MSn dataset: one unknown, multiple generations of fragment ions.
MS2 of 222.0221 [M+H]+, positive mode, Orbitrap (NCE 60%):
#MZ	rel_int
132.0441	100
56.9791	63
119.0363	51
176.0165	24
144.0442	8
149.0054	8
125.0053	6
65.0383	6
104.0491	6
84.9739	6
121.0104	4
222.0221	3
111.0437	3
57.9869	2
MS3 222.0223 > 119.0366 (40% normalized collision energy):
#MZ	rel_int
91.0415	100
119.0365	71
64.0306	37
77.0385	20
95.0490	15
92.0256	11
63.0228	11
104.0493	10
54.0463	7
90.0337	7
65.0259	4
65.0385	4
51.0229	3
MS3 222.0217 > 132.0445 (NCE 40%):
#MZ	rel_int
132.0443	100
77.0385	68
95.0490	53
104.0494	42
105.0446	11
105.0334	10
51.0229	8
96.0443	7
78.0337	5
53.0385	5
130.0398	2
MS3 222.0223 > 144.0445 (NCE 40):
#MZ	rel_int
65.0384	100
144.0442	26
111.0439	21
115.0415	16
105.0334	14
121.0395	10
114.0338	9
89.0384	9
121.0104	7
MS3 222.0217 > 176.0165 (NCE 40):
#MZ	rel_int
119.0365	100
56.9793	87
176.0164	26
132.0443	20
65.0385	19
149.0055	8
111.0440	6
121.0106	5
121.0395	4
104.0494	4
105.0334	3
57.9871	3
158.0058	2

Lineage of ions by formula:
C10H8NO3S+ -(CH2O2)-> C9H6NOS+
Proposed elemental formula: C10H7NO3S
Name: 2-(4-hydroxyphenyl)-1,3-thiazole-4-carboxylic acid
SMILES: O=C(O)c1csc(-c2ccc(O)cc2)n1
